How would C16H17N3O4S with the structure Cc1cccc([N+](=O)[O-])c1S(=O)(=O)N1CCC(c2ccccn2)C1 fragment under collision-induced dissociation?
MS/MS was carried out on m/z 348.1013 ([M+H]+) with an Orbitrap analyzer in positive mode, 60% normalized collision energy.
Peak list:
53.038 | 0.04 / 80.049 | 0.06 / 93.057 | 0.02 / 106.065 | 1.00 / 117.057 | 0.02 / 118.065 | 0.39 / 119.060 | 0.03 / 120.080 | 0.09 / 147.091 | 0.15 / 200.001 | 0.03
